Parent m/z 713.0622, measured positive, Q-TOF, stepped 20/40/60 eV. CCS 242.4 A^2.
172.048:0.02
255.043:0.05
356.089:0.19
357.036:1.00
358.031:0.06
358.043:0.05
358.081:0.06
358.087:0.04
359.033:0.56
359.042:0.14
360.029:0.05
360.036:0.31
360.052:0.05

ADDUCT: [2M+H]+
FORMULA: C16H13BrN4O
FRAGMENTS: 357.036 C16H14BrN4O+
NAME: N-(2-bromo-4-methylphenyl)-1-phenyl-1H-1,2,4-triazole-3-carboxamide
SMILES: Cc1ccc(NC(=O)c2ncn(-c3ccccc3)n2)c(Br)c1
